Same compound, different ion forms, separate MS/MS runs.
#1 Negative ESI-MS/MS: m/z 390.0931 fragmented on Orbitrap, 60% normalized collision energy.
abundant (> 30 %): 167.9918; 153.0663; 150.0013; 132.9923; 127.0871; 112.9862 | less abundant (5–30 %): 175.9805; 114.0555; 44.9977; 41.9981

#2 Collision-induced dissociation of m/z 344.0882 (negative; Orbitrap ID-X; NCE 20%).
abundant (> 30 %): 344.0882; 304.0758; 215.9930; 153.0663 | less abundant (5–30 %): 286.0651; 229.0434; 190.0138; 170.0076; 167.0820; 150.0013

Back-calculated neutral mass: 345.0949 from 390.0931 as [M+HCOO]-, 345.0955 from 344.0882 as [M-H]-.
Q: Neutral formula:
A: C14H17F2N3O3S
Q: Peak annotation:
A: from the [M-H]- precursor, 304.0758 C14H14N3O3S-, 286.0651 C14H12N3O2S-, 170.0076 C7H5FNOS-, 167.0820 C8H11N2O2-, 153.0663 C7H9N2O2-
Q: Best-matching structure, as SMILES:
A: CNC(=O)C1CCCN1C(=O)CNC(=O)c1ccsc1C(F)F
